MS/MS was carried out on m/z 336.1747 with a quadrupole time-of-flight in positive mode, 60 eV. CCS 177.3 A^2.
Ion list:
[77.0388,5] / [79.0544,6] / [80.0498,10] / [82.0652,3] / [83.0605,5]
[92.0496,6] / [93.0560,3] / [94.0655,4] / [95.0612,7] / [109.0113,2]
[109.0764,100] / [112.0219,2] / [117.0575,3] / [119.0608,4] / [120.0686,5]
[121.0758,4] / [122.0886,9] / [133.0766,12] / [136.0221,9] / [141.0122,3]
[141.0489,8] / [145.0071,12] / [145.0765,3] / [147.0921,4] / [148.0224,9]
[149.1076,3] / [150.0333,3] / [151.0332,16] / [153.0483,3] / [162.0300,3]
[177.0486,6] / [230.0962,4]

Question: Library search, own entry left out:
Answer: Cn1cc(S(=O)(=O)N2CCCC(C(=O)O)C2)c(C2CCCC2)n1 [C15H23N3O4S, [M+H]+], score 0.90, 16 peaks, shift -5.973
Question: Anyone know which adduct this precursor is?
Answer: [M+H]+
Question: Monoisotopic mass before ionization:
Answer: 335.1667
Question: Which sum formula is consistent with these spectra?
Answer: C17H25N3O2S
Question: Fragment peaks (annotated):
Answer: 151.0332 C7H7N2S+, 145.0071 C4H5N2O2S+, 141.0489 C6H9N2S+, 133.0766 C8H9N2+, 109.0764 C6H9N2+
Question: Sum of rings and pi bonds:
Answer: 7
Question: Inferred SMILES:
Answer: Cn1cc(S(=O)(=O)N2CC3C4CCC(C4)C32)c(C2CCCC2)n1
